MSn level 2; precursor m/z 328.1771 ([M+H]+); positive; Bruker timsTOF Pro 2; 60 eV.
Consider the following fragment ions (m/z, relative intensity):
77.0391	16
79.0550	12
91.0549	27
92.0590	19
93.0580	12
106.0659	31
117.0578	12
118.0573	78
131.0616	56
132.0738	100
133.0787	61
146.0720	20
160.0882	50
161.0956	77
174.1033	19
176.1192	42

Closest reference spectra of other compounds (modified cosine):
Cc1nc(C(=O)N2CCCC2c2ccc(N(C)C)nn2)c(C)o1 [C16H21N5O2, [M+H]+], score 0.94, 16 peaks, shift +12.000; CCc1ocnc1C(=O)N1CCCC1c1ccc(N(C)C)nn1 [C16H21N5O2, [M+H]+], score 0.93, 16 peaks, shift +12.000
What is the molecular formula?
C17H21N5O2
rdbe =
10
Functional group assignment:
amide, pyrrolidine
Proposed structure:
CN(C)c1ccc(C2CCCN2C(=O)c2ncoc2C2CC2)nn1
Exam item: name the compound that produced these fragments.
6-[1-(5-cyclopropyl-1,3-oxazole-4-carbonyl)pyrrolidin-2-yl]-N,N-dimethylpyridazin-3-amine
